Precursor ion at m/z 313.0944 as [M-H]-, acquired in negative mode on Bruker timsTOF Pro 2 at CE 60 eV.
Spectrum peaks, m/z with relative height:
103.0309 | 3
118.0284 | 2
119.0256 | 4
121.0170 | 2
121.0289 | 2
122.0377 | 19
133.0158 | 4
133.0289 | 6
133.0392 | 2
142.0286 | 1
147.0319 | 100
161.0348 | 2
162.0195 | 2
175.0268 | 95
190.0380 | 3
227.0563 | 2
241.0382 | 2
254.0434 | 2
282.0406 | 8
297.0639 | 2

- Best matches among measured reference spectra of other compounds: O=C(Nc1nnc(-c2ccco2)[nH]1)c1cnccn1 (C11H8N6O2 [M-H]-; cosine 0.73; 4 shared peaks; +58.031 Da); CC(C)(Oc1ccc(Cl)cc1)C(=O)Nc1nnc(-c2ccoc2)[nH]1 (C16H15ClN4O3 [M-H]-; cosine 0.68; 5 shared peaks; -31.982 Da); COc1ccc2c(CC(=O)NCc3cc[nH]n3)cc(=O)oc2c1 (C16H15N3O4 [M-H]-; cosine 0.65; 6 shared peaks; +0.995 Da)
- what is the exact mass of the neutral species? 314.1015
- Suggest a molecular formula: C15H14N4O4
- Total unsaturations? 11
- Please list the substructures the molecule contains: amide; methoxy; benzene ring; furan
- SMILES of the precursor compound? COc1cc(OC)cc(C(=O)Nc2nnc(-c3ccoc3)[nH]2)c1
